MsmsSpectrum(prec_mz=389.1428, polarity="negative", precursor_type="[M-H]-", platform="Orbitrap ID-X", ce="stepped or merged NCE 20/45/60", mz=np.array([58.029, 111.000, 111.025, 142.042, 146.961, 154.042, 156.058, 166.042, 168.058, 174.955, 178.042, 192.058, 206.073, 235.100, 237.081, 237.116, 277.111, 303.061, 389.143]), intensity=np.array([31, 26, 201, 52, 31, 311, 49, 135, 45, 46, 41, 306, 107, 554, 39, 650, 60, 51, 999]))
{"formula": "C19H20F2N4O3", "smiles": "Cc1nc(N2CC3CN(C(=O)COc4ccccc4F)CC3C2)[nH]c(=O)c1F"}
